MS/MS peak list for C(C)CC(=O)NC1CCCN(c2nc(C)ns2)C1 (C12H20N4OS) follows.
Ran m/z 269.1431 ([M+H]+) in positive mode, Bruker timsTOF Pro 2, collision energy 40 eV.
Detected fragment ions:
82.0659/8; 84.0817/19; 87.0019/5; 101.0175/6; 108.0688/8; 109.0766/19; 113.0173/6; 114.0378/30; 126.1032/23; 128.0283/56; 141.0487/22; 154.0442/22; 154.1230/9; 158.0750/9; 182.0752/100; 199.1017/32
